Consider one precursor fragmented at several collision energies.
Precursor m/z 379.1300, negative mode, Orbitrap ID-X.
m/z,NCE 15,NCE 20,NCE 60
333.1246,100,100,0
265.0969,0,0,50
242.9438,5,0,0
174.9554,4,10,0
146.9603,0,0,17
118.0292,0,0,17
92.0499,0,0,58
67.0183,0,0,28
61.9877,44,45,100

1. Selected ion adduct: [M+HCOO]-
2. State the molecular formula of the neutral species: C20H18N2O3
3. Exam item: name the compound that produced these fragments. N-{4-[(3,5-dimethylanilino)carbonyl]phenyl}-2-furamide
4. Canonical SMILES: Cc1cc(C)cc(NC(=O)c2ccc(NC(=O)c3ccco3)cc2)c1
